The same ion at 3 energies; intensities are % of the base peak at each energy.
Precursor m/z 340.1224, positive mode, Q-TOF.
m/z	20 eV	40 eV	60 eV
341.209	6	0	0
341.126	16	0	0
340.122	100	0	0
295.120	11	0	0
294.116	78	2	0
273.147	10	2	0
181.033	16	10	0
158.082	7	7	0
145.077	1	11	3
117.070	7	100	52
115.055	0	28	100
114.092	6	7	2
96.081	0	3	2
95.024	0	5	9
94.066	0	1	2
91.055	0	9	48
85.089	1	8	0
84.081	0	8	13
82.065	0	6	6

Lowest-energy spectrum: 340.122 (C16H22NO5S+) on top. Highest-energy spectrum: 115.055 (C9H7+) on top.
adduct	[M+H]+
formula	C16H21NO5S
smiles	O=C(O)C(O)C1CCN(S(=O)(=O)c2ccc3c(c2)CCC3)CC1
name	2-[1-(2,3-dihydro-1H-indene-5-sulfonyl)piperidin-4-yl]-2-hydroxyacetic acid
